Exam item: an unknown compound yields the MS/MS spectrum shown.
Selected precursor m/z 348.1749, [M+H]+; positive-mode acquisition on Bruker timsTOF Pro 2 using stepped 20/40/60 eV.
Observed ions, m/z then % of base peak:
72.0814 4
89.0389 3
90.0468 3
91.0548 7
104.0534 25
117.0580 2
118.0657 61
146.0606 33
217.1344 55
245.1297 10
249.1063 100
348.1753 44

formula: C18H25N3O2S
name: N-cyclopropyl-N-methyl-2-({4-[2-oxo-2-(thiomorpholin-4-yl)ethyl]phenyl}amino)acetamide
smiles: CN(C(=O)CNc1ccc(CC(=O)N2CCSCC2)cc1)C1CC1
